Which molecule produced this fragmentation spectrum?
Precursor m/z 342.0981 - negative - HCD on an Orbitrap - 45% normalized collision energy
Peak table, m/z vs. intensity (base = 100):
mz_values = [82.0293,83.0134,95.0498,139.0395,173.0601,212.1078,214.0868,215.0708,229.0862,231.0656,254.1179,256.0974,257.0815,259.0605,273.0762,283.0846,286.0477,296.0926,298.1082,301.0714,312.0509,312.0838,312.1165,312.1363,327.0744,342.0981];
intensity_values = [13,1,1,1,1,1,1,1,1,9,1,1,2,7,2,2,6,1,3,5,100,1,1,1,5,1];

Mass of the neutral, [M-H]- basis: 342.0981 + 1.0073 = 343.1054 Da
Formula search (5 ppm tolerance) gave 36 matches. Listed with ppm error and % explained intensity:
C16H19F2NO3S 0.0 ppm, 90%
C18H17NO6 -0.6 ppm, 90%
C9H19FN5O6P -0.9 ppm, 90%
C10H21N3O8S +1.3 ppm, 89%
Rather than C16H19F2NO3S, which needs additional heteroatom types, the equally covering C18H17NO6 is selected (-0.6 ppm, RDBE 11).
My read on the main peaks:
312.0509 C16H10NO6-, loss of C2H6
286.0477 C15H10O6-, loss of C3H6N
259.0605 C14H11O5-, loss of C4H5NO
231.0656 C13H11O4-, loss of C5H5NO2
82.0293 C4H4NO-, loss of C14H12O5
Possible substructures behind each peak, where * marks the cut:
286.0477 *C(=O)C=C1Oc2c(C(C)=O)c(O)c(C)c(O)c2C1(C)C(*)=O
231.0656 *C=C1Oc2c(C(C)=O)c(O)c(C)c(O)c2C1(*)C
Class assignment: Benzenoids / Benzene and substituted derivatives
What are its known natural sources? Dolichousnea longissima
So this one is Usenamine A, C18H17NO6, with SMILES C(C)(N)=C1C(=O)C=C2Oc3c(C(C)=O)c(O)c(C)c(O)c3C2(C)C1=O.
Any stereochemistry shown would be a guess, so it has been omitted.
